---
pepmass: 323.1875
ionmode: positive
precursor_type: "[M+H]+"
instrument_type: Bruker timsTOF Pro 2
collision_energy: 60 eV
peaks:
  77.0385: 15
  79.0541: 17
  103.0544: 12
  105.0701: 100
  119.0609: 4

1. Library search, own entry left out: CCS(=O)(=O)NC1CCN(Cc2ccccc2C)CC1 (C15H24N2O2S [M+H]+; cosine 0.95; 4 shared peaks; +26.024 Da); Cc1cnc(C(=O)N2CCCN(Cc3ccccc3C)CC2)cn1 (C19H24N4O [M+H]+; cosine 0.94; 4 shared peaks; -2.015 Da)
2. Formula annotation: C19H22N4O
3. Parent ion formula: C19H23N4O+
4. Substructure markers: 77.0385 = phenyl
5. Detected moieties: urea, benzene ring, imidazole
6. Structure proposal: Cc1cccc(CNC(=O)NCCCn2cnc3ccccc32)c1
